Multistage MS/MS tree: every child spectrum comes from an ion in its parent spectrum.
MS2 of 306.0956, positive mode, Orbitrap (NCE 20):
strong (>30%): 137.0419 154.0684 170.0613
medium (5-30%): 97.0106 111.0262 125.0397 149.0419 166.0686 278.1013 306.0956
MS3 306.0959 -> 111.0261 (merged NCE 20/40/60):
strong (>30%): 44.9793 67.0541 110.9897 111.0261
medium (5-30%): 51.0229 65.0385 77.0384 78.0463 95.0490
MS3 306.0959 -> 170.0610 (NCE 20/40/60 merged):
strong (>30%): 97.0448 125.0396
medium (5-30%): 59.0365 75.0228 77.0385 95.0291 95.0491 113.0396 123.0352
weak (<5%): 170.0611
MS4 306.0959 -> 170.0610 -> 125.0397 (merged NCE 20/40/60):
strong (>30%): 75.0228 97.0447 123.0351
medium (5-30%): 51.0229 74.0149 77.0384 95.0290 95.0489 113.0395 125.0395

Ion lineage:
C16H17FNO2S+ -(C10H10FNO2)-> C6H7S+
C16H17FNO2S+ -(C8H8S)-> C8H9FNO2+ -(CH3NO)-> C7H6FO+
adduct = [M+H]+
formula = C16H16FNO2S
smiles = Fc1ccccc1OCC(=O)NCC1(c2cccs2)CC1
